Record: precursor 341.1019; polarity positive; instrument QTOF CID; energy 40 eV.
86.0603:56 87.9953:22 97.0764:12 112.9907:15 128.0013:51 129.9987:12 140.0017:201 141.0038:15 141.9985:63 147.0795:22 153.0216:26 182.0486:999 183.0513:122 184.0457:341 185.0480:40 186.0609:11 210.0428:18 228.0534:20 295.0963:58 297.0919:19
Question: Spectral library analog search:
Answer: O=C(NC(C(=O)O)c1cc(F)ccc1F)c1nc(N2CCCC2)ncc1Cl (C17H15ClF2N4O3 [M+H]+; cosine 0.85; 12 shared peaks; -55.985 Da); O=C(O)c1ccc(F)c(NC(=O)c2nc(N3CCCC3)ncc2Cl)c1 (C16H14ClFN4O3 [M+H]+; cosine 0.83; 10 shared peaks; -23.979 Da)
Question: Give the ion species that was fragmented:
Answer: [M+H]+
Question: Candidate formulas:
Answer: C14H17ClN4O4 (+2.3 ppm), C10H10F2N10O2 (-2.9 ppm), C16H17FO7 (-3.6 ppm), C7H19F3N6O2S2 (-4.9 ppm); 90 CHNOPSFCl formulas within 10 ppm
Question: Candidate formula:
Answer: C14H17ClN4O4
Question: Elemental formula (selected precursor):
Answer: C14H18ClN4O4+
Question: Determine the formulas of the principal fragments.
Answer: 295.0963 C13H16ClN4O2+; 182.0486 C8H9ClN3+; 140.0017 C5H3ClN3+; 128.0013 C4H3ClN3+; 86.0603 C4H8NO+
Question: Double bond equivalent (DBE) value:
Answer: 8
Question: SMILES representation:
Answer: O=C(O)C1COCCN1C(=O)c1nc(N2CCCC2)ncc1Cl
Question: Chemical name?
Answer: 4-[5-chloro-2-(pyrrolidin-1-yl)pyrimidine-4-carbonyl]morpholine-3-carboxylic acid
